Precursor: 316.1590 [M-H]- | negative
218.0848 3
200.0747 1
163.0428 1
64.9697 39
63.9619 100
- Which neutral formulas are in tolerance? C15H27NO4S (+0.6 ppm), C16H20FN5O (+3.4 ppm), C17H29Cl2N (-4.5 ppm); 12 CHNOPSFCl formulas within 5 ppm
- Composition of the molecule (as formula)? C15H27NO4S
- Can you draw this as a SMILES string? O=S(=O)(CCC1CCOC1)NC1CCCC12CCOCC2
- Instrument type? Orbitrap ID-X
- CE: NCE 60%
